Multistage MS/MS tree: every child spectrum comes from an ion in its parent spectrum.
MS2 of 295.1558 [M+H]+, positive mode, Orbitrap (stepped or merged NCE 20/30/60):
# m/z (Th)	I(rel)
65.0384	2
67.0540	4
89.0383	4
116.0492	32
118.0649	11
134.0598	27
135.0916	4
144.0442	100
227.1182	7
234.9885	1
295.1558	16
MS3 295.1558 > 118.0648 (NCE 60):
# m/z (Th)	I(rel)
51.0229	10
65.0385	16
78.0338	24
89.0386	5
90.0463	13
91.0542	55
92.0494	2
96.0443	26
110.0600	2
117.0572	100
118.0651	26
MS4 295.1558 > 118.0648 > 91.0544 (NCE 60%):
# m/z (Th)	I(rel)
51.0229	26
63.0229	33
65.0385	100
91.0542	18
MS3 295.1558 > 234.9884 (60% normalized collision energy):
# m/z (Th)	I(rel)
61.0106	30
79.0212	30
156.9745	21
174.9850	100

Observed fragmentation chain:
C17H19N4O+ -(C9H11N3O)-> C8H8N+ -(CHN)-> C7H7+
Question: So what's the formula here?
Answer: C17H18N4O
Question: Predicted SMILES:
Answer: O=C(NC1CC(Cn2cccn2)C1)c1cc2ccccn2c1
